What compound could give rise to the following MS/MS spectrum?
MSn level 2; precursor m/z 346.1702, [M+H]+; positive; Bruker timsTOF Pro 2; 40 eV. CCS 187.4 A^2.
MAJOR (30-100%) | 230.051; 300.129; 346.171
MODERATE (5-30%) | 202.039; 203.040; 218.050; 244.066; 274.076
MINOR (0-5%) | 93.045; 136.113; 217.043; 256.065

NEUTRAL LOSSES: C2H6O (ethanol) to 300.129
FORMULA: C17H23N5OS
SMILES: c1(-c2nnc3ccc(NCCC(OCC)C(C)C)nn23)ccsc1
